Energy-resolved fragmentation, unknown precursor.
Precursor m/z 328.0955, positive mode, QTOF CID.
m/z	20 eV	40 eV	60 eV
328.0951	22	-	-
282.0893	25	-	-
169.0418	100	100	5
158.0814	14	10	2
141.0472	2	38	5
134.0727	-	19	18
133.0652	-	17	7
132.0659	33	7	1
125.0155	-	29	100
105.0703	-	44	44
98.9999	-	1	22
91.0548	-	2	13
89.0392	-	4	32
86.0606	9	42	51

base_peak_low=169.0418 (C9H10ClO+); base_peak_high=125.0155 (C7H6Cl+)
1. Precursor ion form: [M+H]+
2. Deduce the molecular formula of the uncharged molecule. C15H18ClNO5
3. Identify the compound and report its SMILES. N1(C(=O)C(C)Oc2cc(C)ccc2Cl)CCOCC1C(=O)O
